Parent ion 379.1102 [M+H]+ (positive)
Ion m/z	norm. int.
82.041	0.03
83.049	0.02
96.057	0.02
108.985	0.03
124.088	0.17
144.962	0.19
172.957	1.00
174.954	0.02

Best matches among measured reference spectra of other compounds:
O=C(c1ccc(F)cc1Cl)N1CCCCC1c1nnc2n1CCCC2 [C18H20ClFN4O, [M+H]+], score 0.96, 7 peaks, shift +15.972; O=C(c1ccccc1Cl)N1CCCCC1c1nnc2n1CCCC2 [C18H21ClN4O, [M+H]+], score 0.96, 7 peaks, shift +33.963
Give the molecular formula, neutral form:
C18H20Cl2N4O
Equivalents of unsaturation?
10
Best-matching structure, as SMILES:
O=C(c1ccc(Cl)cc1Cl)N1CCCCC1c1nnc2n1CCCC2
Compound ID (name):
1-(2,4-dichlorobenzoyl)-2-{5H,6H,7H,8H-[1,2,4]triazolo[4,3-a]pyridin-3-yl}piperidine
Instrument:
Bruker timsTOF Pro 2
Which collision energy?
60 eV
CCS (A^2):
187.1
